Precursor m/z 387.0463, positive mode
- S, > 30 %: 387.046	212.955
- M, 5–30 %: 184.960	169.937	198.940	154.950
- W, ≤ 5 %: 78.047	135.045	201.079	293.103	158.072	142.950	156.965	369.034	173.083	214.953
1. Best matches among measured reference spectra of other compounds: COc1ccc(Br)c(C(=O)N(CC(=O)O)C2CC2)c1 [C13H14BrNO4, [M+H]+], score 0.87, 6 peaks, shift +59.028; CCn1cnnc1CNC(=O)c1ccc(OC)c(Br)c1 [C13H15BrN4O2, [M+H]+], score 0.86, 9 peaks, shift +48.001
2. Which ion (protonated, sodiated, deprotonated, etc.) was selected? [M+H]+
3. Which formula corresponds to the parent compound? C17H15BrN4O2
4. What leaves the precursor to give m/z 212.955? C9H10N4
5. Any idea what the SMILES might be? COc1ccc(Br)c(C(=O)Nc2cccc(-c3n[nH]c(C)n3)c2)c1
6. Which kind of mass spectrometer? Bruker timsTOF Pro 2
7. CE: stepped 20/40/60 eV
8. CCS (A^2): 189.8
